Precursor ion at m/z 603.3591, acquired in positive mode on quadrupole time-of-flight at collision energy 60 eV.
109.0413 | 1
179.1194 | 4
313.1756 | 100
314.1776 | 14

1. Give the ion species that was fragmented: [2M+Na]+
2. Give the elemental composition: C14H22N6O
3. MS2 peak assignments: 313.1756 C14H22N6NaO+, 179.1194 C10H15N2O+
4. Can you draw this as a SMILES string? CCC(CC)n1nc(C(=O)N(C)Cc2nnc[nH]2)cc1C
5. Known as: N,5-dimethyl-1-(pentan-3-yl)-N-[(4H-1,2,4-triazol-3-yl)methyl]-1H-pyrazole-3-carboxamide
